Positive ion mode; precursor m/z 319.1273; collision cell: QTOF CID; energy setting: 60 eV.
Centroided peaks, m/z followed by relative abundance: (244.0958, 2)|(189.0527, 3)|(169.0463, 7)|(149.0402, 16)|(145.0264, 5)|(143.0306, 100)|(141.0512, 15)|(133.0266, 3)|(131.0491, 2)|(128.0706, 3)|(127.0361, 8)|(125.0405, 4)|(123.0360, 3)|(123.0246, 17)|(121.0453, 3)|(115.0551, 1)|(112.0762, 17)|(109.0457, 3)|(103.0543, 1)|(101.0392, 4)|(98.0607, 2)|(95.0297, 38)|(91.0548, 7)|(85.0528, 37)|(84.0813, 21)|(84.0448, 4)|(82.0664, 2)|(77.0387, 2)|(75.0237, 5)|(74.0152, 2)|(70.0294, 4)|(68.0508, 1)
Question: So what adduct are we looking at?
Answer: [M+H]+
Question: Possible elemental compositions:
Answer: C14H17F3N2O3 (+2.8 ppm), C12H19F5N2S (+3.5 ppm), C9H24ClN4O4P (-7.4 ppm), C7H14F4N8O2 (+7.7 ppm); 57 CHNOPSFCl formulas within 10 ppm
Question: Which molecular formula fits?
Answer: C14H17F3N2O3
Question: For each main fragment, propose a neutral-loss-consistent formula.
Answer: 143.0306 C7H5F2O+; 85.0528 C4H7NO+; 84.0813 C5H10N+
Question: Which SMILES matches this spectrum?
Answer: c1ccc(C(F)(F)F)c(OCCN2CCOCC2C(N)=O)c1
Question: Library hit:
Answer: 4-{2-[2-(trifluoromethyl)phenoxy]ethyl}morpholine-3-carboxamide
